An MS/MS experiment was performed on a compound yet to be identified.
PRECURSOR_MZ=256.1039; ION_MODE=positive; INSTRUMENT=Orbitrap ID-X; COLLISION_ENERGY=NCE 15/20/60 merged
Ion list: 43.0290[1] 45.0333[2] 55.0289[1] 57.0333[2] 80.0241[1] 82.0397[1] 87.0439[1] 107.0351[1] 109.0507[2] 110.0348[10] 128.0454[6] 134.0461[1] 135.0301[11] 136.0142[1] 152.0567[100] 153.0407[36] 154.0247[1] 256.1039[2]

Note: [M+H]+ assumed; M = 256.1039 - 1.0073 = 255.0966 Da.
Searched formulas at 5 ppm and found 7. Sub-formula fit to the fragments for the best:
C7H15F2N5OS +0.3 ppm, 5%
C9H13N5O4 -0.5 ppm, 100%
C9H21NO3S2 +1.3 ppm, 86%
C10H14FN5S +4.8 ppm, 5%
Second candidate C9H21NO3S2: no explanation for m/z 109.0507. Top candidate C9H13N5O4: C4H5N4+.
Highest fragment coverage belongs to C9H13N5O4, which deviates by -0.5 ppm and has RDBE 6.
So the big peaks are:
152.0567 C5H6N5O+, loss of C4H8O3; protonated guanine
135.0301 C5H3N4O+, loss of C4H11NO3
The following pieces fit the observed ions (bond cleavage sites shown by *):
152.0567 *n1cnc2c(=O)nc(N)[nH]c21
135.0301 *c1nc(=O)c2ncn(*)c2[nH]1
We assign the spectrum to Ganciclovir, formula C9H13N5O4, SMILES Nc1nc(=O)c2ncn(COC(CO)CO)c2[nH]1.
NP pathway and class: Alkaloids > Pseudoalkaloids > pteridine alkaloids
Reported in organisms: Homo sapiens, Acremonium persicinum
